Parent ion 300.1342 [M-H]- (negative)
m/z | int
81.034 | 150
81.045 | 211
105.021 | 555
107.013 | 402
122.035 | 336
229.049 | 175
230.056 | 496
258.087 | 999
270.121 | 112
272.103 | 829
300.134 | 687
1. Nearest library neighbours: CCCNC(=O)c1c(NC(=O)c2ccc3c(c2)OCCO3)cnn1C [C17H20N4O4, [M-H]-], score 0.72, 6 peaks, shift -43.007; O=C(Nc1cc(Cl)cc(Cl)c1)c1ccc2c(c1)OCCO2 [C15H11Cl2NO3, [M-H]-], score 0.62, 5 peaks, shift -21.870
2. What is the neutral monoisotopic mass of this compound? 301.1426
3. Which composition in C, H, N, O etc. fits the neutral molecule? C16H19N3O3
4. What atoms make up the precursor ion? C16H18N3O3-
5. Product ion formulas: 272.103 C14H14N3O3-, 258.087 C13H12N3O3-, 230.056 C11H8N3O3-, 107.013 C6H3O2-, 105.021 C6H3NO-
6. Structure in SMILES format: Cc1cc(NC(=O)c2ccc3c(c2)OCCO3)n(C(C)C)n1
7. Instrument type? Orbitrap ID-X
8. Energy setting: NCE 45%
